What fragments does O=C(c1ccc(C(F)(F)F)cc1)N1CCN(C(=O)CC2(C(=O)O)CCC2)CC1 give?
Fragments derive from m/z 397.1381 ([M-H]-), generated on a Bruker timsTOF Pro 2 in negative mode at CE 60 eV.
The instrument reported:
145.0279:999[C7H4F3-] 138.0923:91[C8H12NO-] 111.0821:25 111.0091:354[C5H3O3-] 110.0615:62[C6H8NO-] 95.0504:92[C6H7O-]
CCS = 193.9
